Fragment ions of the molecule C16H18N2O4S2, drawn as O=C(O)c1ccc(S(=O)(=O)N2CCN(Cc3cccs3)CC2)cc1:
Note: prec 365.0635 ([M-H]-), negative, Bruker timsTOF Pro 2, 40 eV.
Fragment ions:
Product m/z	norm. int.	assignment
138.038	214	C7H8NS-
139.993	142	C6H4O2S-
141.001	1000	C6H5O2S-
156.012	295	C6H6NO2S-
182.028	49	C8H8NO2S-
225.071	145	C10H13N2O2S-
245.043	666	C9H13N2O2S2-
321.075	438	C15H17N2O2S2-
Collision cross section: 178.8
